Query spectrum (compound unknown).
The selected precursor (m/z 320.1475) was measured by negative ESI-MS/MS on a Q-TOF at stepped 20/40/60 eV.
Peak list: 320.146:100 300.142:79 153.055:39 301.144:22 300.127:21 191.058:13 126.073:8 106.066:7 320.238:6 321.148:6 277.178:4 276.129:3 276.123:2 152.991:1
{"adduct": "[M-H]-", "neutral_mass": "321.1552", "precursor_ion": "C15H21F3NO3-", "formula": "C15H22F3NO3", "rdbe": "4", "groups": "carboxylic acid; amide; trifluoromethyl", "smiles": "O=C(O)C1CCC(C(=O)N(CC2CCC2)CC(F)(F)F)CC1"}
